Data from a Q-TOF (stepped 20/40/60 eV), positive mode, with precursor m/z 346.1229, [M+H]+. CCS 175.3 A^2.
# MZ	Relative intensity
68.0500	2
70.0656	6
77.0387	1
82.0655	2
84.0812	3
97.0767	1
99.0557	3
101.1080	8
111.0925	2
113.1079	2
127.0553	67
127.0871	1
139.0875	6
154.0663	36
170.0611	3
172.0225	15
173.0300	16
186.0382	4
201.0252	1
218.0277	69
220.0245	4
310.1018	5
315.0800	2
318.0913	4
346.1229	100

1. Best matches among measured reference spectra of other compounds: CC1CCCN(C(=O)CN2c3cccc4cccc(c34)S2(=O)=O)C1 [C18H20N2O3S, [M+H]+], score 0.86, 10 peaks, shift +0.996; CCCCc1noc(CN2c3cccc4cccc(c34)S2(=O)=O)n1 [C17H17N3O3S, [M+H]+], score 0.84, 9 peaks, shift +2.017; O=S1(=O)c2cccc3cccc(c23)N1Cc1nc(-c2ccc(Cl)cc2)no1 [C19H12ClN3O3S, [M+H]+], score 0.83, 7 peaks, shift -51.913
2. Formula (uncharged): C17H19N3O3S
3. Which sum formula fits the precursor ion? C17H20N3O3S+
4. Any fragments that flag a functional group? 70.0656 = pyrrolinium (proline/pyrrolidine immonium)
5. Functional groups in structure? amide; secondary amine; aniline nitrogen; sulfonamide; benzene ring; pyrrolidine
6. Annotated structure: CNC1CCN(C(=O)CN2c3cccc4cccc(c34)S2(=O)=O)C1
